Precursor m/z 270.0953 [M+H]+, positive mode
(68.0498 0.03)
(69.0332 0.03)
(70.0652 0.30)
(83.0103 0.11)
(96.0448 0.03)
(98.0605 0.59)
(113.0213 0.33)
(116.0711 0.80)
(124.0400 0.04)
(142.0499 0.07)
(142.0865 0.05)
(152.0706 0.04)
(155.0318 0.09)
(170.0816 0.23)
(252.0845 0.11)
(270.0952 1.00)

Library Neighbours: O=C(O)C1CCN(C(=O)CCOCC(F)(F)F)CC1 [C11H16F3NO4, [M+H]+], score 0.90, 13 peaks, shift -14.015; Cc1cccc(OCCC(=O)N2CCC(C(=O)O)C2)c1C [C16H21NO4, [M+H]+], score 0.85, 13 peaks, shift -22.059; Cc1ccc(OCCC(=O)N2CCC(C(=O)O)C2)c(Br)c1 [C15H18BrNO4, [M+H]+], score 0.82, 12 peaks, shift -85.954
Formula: C10H14F3NO4
Precursor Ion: C10H15F3NO4+
Fragments: 116.0711 C5H10NO2+; 113.0213 C3H4F3O+; 98.0605 C5H8NO+
Diagnostic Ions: 70.0652 = pyrrolinium (proline/pyrrolidine immonium)
Smiles: O=C(O)C1CCN(C(=O)CCOCC(F)(F)F)C1
Instrument: Bruker timsTOF Pro 2
Collision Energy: 20/40/60 eV combined
Ccs: 153.4
